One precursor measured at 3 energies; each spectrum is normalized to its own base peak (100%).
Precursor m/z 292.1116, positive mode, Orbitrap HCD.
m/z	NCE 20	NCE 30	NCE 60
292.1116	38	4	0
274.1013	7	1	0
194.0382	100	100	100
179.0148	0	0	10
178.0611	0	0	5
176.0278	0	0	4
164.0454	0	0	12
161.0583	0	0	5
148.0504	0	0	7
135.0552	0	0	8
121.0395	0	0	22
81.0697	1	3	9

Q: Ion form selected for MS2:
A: [M+H]+
Q: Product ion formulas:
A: 194.0382 C8H8N3OS+
Q: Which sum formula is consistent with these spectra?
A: C14H17N3O2S
Q: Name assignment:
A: 8-((1S,2S)-2-Hydroxy-2-methylcyclopentyl)-2-(methylthio)pyrido[2,3-d]pyrimidin-7(8H)-one
Q: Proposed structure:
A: CSc1ncc2ccc(=O)n(C3CCCC3(C)O)c2n1
